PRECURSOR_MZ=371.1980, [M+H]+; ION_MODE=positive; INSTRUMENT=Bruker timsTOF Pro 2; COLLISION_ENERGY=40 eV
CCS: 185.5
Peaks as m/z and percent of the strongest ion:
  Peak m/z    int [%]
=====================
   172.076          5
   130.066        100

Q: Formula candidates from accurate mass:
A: C21H26N2O4 (+4.0 ppm), C13H30N4O6S (+5.7 ppm), C16H24F2N6O2 (-5.8 ppm); 62 CHNOPSFCl formulas within 10 ppm
Q: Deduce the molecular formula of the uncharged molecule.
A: C21H26N2O4
Q: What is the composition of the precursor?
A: C21H27N2O4+
Q: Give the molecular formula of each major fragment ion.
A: 172.076 C11H10NO+; 130.066 C9H8N+
Q: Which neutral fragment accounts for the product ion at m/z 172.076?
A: C10H17NO3
Q: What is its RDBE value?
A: 10
Q: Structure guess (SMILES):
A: CC(=O)N1C=Cc2ccccc2C1CC(=O)N1CCCC(CCC(=O)O)C1
